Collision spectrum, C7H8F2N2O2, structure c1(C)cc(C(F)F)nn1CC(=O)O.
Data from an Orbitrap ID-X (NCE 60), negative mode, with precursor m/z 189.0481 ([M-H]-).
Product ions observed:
over 30%: 125.0515 [C6H6FN2-] 78.0343 [C5H4N-] 105.0453 [C6H5N2-] 104.0374 [C6H4N2-] | 5 to 30%: 44.9977 [CHO2-]
